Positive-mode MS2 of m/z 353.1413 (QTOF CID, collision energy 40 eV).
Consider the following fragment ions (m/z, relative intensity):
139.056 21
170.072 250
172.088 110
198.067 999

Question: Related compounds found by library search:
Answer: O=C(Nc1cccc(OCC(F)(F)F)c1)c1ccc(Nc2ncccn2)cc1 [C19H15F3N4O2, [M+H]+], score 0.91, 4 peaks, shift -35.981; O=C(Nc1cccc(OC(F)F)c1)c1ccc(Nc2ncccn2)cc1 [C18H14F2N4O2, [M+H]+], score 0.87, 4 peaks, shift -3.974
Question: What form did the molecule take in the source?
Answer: [M+H]+
Question: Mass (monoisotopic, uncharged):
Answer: 352.1336
Question: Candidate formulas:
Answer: C19H17FN4O2 (+1.3 ppm), C14H17F5N4O (+5.0 ppm), C10H20F4N4O5 (-8.4 ppm); 81 CHNOPSFCl formulas within 10 ppm
Question: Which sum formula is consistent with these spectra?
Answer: C19H17FN4O2
Question: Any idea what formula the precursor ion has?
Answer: C19H18FN4O2+
Question: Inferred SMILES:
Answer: O=C(Nc1cccc(OCCF)c1)c1ccc(Nc2ncccn2)cc1
